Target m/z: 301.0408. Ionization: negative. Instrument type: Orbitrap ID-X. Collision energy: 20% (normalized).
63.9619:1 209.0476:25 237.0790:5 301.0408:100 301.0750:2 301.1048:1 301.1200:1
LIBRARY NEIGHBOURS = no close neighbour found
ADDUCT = [M-H]-
CANDIDATE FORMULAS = C10H17ClFO5P (-1.8 ppm), C12H18Cl2F2S (+2.1 ppm), C12H15ClN2O3S (-3.7 ppm), C8H17Cl2N4O2P (+4.8 ppm); 34 CHNOPSFCl formulas within 5 ppm
FORMULA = C12H15ClN2O3S
FRAGMENTS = 237.0790 C12H14ClN2O-; 209.0476 C10H10ClN2O-
NEUTRAL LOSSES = O2S (sulfur dioxide) to 237.0790
RDBE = 6
SMILES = C1CN(c2cc(NC(=O)CC)ccc2Cl)S(=O)(=O)C1
